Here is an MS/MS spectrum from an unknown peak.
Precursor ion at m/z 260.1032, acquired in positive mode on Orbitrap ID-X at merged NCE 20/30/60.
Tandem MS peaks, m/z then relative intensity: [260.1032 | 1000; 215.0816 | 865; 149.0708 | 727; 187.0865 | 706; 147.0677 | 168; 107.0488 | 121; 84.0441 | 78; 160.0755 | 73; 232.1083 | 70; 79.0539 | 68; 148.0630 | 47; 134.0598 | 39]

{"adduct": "[M+H]+", "formula": "C13H13N3O3", "smiles": "c1(C)ccc2oc(NC3CCC(=O)NC3=O)nc2c1"}
